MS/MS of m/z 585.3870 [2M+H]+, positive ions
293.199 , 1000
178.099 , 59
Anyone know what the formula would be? C15H24N4O2
Report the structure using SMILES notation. CCNc1cc(CNC(=O)N2CCC(CO)CC2)ccn1
Instrument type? Bruker timsTOF Pro 2
Energy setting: 20/40/60 eV combined
Collision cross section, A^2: 235.1
